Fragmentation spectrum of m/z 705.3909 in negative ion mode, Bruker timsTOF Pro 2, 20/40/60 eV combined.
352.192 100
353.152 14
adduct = [2M-H]-
formula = C22H27NO3
